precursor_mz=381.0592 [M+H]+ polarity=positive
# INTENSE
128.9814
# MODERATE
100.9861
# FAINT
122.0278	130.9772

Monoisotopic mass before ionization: 380.0512. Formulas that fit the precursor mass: C13H17FN2O6S2 (+1.9 ppm), C18H11F3O6 (+3.0 ppm), C11H19F2O8PS (+3.4 ppm), C16H10F6O4 (+9.5 ppm); 195 CHNOPSFCl formulas within 10 ppm. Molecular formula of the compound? C13H17FN2O6S2. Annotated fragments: 100.9861 C4H2FS+. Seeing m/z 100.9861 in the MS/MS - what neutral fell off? C9H16N2O6S. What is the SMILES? CS(=O)(=O)N(CC(=O)O)CC1CN(C(=O)c2ccc(F)s2)CCO1. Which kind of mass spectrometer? Bruker timsTOF Pro 2. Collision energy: 60 eV. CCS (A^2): 175.9.
